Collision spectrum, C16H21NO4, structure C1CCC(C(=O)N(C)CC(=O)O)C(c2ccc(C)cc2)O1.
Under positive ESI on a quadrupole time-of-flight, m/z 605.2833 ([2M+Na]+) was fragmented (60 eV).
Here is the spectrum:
# low (below 5%)
228.0238
# mid (5-30%)
243.1015 [C15H15O3+]; 199.1115 [C14H15O+]
# high (above 30% of base peak)
314.1363 [C16H21NNaO4+]; 192.1144 [C12H16O2+]
